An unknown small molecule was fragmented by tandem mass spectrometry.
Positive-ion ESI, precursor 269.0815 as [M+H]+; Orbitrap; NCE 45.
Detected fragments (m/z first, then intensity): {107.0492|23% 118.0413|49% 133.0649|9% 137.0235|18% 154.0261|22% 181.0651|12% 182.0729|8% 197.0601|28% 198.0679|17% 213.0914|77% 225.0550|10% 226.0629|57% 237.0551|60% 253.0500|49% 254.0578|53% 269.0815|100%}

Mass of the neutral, [M+H]+ basis: 269.0815 - 1.0073 = 268.0742 Da
The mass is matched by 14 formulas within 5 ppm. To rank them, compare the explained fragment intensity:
C16H12O4 +2.5 ppm, 100%
C7H14FN4O4P +2.1 ppm, 96%
C9H12N6O2S -0.1 ppm, 88%
C8H14ClFN4O3 +1.4 ppm, 82%
C14H14F2OS +3.3 ppm, 73%
Fragments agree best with C16H12O4, which has 11 rings plus double bonds and a +2.5 ppm error.
Can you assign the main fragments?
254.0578 C15H10O4+, loss of a methyl radical (CH3)
253.0500 C15H9O4+, loss of CH4
237.0551 C15H9O3+, loss of methanol (CH4O)
226.0629 C14H10O3+, loss of C2H3O
225.0550 C14H9O3+, loss of C2H4O
118.0413 C8H6O+, loss of C8H7O3
107.0492 C7H7O+, loss of C9H6O3
The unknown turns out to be formononetin; its formula is C16H12O4 and its SMILES is COc1ccc(-c2coc3cc(O)ccc3c2=O)cc1.
Natural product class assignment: Shikimates and Phenylpropanoids / Isoflavonoids
